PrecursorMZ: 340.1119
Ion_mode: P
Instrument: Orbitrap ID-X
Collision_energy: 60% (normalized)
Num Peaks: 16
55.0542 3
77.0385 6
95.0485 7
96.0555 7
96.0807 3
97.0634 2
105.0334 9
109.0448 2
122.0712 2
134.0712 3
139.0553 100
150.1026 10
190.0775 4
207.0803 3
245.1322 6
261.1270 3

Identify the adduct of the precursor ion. [M+H]+
Give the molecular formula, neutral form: C15H18FN3O3S
Annotation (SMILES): COc1ccc(CS(=O)(=O)c2nnc3n2CCCCC3)cc1F
Which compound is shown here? 3-[(3-fluoro-4-methoxyphenyl)methanesulfonyl]-5H,6H,7H,8H,9H-[1,2,4]triazolo[4,3-a]azepine
